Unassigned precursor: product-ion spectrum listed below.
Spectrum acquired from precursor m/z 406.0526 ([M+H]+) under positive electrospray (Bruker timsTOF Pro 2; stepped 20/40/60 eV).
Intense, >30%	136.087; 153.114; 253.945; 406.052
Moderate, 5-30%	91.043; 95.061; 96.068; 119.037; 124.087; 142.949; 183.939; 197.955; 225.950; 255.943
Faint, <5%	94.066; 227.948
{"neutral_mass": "405.0437", "precursor_ion": "C16H17BrN5O3+", "fragments": "253.945 C9H5BrNO3+, 225.950 C8H5BrNO2+, 153.114 C7H13N4+, 136.087 C7H10N3+, 119.037 C5H3N4+", "formula": "C16H16BrN5O3", "rdbe": "11", "groups": "amide, lactam, benzene ring, aryl bromide", "smiles": "c1(C(=O)NCc2nc(C3CC3)nn2C)cc(Br)cc2c1NC(=O)CO2"}
